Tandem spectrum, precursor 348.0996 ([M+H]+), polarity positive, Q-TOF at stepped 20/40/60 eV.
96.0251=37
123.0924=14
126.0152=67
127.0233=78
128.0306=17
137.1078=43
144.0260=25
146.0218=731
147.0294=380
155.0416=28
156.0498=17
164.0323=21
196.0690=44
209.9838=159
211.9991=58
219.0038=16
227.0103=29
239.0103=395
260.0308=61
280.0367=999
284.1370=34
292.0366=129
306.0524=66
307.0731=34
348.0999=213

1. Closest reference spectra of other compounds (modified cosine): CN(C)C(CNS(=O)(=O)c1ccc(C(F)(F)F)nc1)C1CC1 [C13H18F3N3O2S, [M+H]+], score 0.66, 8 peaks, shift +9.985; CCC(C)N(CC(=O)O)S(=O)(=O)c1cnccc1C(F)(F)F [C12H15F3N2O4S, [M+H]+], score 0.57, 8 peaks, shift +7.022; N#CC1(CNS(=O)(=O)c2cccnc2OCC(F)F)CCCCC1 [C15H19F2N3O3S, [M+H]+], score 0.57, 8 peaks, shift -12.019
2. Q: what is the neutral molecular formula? C14H16F3N3O2S
3. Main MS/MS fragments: 306.0524 C11H11F3N3O2S+, 292.0366 C10H9F3N3O2S+, 280.0367 C9H9F3N3O2S+, 260.0308 C9H8F2N3O2S+, 239.0103 C7H6F3N2O2S+, 209.9838 C6H3F3NO2S+, 146.0218 C6H3F3N+, 126.0152 C6H2F2N+
4. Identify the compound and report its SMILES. CC(C1CC1)N(CCC#N)S(=O)(=O)c1ccc(C(F)(F)F)nc1
